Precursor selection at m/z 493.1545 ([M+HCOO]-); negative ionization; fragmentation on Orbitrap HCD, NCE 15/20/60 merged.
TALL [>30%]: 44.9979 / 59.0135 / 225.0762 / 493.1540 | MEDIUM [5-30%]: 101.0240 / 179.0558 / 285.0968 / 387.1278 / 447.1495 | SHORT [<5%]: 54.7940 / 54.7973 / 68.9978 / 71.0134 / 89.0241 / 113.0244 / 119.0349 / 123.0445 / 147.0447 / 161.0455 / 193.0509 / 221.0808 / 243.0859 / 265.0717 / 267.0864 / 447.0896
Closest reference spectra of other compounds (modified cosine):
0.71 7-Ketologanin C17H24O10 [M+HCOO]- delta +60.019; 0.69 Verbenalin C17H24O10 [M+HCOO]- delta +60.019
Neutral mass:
448.1581
Formulas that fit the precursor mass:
C25H17FN8 (+0.6 ppm), C24H21F5N2O (-2.5 ppm), C19H28O12 (-4.0 ppm), C20H26ClN6O2P (+4.4 ppm), C14H25N8O7P (-4.7 ppm); 122 CHNOPSFCl formulas within 5 ppm
State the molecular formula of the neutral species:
C19H28O12
Neutral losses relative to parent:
CH2O2 (formic acid from the adduct) to 447.1495
Which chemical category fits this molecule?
Prenol lipids / Terpene glycosides
Biosynthetic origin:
Terpenoids > Monoterpenoids > Iridoids monoterpenoids
Proposed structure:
C1(OC2OC(CO)C(O)C(O)C2O)OC=C(C(=O)OC)C2C(O)CC(C)(OC(C)=O)C12
Title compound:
8-O-Acetyl shanzhiside methyl ester
List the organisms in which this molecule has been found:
Barleria lupulina, Barleria prionitis, Phlomoides rotata, Phlomis spinidens and 6 more
